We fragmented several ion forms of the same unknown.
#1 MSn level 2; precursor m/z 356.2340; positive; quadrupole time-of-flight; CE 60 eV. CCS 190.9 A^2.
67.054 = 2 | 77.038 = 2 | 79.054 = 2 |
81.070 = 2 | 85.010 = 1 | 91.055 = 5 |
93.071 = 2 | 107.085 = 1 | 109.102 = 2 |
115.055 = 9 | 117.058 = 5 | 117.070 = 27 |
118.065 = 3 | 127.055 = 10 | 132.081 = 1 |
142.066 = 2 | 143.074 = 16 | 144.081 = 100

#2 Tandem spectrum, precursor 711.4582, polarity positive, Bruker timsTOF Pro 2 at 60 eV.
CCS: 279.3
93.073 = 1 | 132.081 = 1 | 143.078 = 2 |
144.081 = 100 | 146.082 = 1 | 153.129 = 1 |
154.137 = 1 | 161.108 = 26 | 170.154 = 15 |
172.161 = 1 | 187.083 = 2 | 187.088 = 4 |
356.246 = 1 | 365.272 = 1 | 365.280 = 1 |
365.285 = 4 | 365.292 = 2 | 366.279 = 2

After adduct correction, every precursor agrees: 355.2267 from 356.2340 as [M+H]+, 355.2255 from 711.4582 as [2M+H]+.
Q: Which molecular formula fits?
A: C21H29N3O2
Q: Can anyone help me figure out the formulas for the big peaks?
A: from the [2M+H]+ precursor, 187.088 C11H11N2O+, 170.154 C10H20NO+, 161.108 C10H13N2+, 144.081 C10H10N+
Q: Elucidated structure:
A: O=C(NCCc1cccc2[nH]ccc12)NC1CCC2(CCOCC2)CC1
